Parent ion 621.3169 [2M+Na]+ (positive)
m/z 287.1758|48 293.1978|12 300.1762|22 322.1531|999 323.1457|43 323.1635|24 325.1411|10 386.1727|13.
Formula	C17H21N3O2
Fragments	322.1531 C17H21N3NaO2+
Instrument	Bruker timsTOF Pro 2
Collision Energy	40 eV
Ccs	253.9
